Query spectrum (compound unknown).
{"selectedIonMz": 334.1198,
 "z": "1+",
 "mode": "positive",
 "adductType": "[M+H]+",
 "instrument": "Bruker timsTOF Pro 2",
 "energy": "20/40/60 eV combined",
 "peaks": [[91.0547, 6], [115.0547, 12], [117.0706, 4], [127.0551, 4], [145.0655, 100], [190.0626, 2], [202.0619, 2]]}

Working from [M+H]+: M = 334.1198 - 1.0073 = 333.1125 Da.
Accurate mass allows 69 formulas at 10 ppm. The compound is C19H15N3O3 (+3.5 ppm, 14 rings plus double bonds).
Given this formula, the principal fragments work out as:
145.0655 C10H9O+, loss of C9H7N3O2
127.0551 C10H7+, loss of C9H9N3O3
117.0706 C9H9+, loss of C10H7N3O3
115.0547 C9H7+, loss of C10H9N3O3
91.0547 C7H7+, loss of C12H9N3O3
Substructure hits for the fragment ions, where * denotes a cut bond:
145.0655 *Cc1oc2ccccc2c1C
These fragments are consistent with N-[(3-methyl-1-benzofuran-2-yl)methyl]-4-oxo-3,4-dihydroquinazoline-2-carboxamide, C19H15N3O3 (Cc1c(CNC(=O)c2nc3ccccc3c(=O)[nH]2)oc2ccccc12).
